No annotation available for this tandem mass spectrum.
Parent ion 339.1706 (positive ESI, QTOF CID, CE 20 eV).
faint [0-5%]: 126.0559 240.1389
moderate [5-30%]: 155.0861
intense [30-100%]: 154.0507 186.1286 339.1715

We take [M+H]+, so the intact neutral weighs 339.1706 - 1.0073 = 338.1633 Da.
At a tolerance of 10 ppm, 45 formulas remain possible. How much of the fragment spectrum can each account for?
C11H24FN6O3P +0.5 ppm, 100%
C20H22N2O3 +0.8 ppm, 100%
C10H20F2N8O3 +2.0 ppm, 100%
C17H23FN2O4 -2.5 ppm, 99%
Tie-break: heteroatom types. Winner C20H22N2O3 (+0.8 ppm, RDBE 11); runner-up C10H20F2N8O3 needs more element kinds.
MS2 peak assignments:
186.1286 C13H16N+, loss of C7H7NO3
155.0861 C12H11+, loss of C8H12N2O3
154.0507 C7H8NO3+, loss of C13H15N
The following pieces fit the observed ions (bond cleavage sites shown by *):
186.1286 *N(C)CCc1cccc2ccccc12
155.0861 *CCc1cccc2ccccc12
154.0507 *C(=O)CCN1C(=O)CCC1=O
Matched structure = 3-(2,5-dioxopyrrolidin-1-yl)-N-methyl-N-[2-(naphthalen-1-yl)ethyl]propanamide, C20H22N2O3, CN(CCc1cccc2ccccc12)C(=O)CCN1C(=O)CCC1=O
